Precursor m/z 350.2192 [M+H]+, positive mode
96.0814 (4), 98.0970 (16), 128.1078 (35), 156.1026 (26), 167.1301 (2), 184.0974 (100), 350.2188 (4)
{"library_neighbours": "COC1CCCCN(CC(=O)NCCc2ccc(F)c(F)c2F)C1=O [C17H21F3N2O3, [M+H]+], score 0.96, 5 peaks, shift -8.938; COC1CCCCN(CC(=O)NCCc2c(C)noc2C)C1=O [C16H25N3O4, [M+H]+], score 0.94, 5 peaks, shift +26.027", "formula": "C17H27N5O3", "groups": "amide, lactam, methoxy, piperazine, pyrazole", "smiles": "C1CN(c2cnn(C)c2)CCN1C(=O)CN1CCCCC(OC)C1=O", "instrument": "Bruker timsTOF Pro 2", "collision_energy": "20/40/60 eV combined", "ccs": "177.9"}
